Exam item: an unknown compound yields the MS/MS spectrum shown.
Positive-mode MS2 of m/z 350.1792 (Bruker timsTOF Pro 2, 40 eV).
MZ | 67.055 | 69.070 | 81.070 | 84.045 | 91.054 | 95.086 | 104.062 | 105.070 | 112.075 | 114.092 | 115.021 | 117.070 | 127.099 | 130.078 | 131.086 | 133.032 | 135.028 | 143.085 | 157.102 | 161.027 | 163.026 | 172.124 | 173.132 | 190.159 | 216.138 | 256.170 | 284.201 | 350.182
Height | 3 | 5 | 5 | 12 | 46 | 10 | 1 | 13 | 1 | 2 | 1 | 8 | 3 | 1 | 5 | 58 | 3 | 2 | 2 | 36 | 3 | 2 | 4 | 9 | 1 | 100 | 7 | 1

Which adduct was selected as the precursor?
[M+H]+
What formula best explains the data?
C19H27NO3S
Canonical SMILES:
O=C(CC1CCS(=O)(=O)C1)NCC1CCC(c2ccccc2)CC1
